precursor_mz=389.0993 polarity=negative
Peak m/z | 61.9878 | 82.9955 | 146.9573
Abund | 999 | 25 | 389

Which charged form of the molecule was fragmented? [M-H]-
Suggest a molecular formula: C19H22N2O3S2
Major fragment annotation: 146.9573 C4H3O2S2-
Double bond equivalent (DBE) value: 10
Which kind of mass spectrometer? Orbitrap ID-X
Collision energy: 15% (normalized)
